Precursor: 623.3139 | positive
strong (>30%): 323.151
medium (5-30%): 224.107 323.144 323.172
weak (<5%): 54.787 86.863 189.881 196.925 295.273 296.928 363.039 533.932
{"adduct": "[2M+Na]+", "formula": "C13H24N4O2S", "name": "2-[(4-methyl-5-oxo-4,5-dihydro-1H-1,2,4-triazol-3-yl)sulfanyl]-N,N-bis(2-methylpropyl)acetamide", "smiles": "CC(C)CN(CC(C)C)C(=O)CSc1n[nH]c(=O)n1C", "instrument": "Bruker timsTOF Pro 2", "collision_energy": "60 eV", "ccs": "248.7"}
